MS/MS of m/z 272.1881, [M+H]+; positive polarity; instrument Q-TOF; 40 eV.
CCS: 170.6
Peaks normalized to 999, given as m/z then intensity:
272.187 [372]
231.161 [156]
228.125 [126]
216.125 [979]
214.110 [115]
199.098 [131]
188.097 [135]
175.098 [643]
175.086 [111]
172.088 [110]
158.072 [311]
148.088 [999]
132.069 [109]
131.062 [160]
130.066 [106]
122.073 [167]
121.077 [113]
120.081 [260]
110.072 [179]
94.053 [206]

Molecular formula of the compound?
C15H21N5
Total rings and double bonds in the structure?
8
Contained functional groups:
aniline nitrogen; pyrazole; pyrimidine
Canonical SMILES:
Cc1nccc(Nc2cnn(CC(C)C)c2C2CC2)n1
